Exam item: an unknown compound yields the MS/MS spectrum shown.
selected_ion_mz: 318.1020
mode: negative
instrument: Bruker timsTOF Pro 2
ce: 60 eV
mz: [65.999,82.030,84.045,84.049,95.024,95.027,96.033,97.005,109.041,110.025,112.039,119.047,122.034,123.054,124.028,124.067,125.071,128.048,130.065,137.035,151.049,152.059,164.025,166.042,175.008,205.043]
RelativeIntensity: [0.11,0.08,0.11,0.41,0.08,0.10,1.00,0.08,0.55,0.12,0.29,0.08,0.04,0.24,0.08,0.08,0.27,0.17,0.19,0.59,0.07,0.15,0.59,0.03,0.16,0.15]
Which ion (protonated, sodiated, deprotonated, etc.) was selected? [M-H]-. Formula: C16H18ClN3O2. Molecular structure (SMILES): o1nc(C)c(NC(=O)N2CCc3cc(Cl)ccc3C2)c1CC.
